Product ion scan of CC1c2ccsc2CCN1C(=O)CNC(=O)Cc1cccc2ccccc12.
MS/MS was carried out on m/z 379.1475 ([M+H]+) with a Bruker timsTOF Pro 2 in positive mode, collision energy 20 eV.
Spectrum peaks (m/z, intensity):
strong (>30%): 154.0691 [C8H12NS+]
medium (5-30%): 125.0424 [C7H9S+] 137.0426 [C8H9S+] 170.0973 [C12H12N+] 198.0919 [C13H12NO+] 211.0910 [C10H15N2OS+] 226.0870 [C14H12NO2+]
weak (<5%): 141.0702 [C11H9+] 379.1491 [C22H23N2O2S+]
